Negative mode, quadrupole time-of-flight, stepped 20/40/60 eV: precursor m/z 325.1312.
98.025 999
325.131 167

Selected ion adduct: [M-H]-
Elemental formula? C17H18N4O3
MS2 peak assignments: 98.025 C4H4NO2-
What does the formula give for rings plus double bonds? 11
Annotated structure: N(C(=O)CCN1C(=O)CCC1=O)c1cccc(-n2nccc2C)c1
